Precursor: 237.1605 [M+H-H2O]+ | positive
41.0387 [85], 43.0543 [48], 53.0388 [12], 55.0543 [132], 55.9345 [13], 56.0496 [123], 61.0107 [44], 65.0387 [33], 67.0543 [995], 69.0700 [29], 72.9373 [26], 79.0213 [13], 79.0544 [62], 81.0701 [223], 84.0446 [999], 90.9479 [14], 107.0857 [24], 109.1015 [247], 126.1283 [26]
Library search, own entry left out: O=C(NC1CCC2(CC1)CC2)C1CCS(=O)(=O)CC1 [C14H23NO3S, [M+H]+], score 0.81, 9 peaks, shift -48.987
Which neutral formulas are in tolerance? C10H23FN2O4 (-1.6 ppm), C13H22N2O3 (+2.9 ppm), C11H24F2N2S (+3.8 ppm)
What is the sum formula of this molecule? C13H22N2O3
Give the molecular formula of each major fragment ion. 109.1015 C8H13+; 84.0446 C4H6NO+; 67.0543 C5H7+
Unsaturation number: 4
2D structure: CC1CCCC(O)(CNC(=O)C2CCC(=O)N2)C1
MS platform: Orbitrap ID-X
Which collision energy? NCE 60
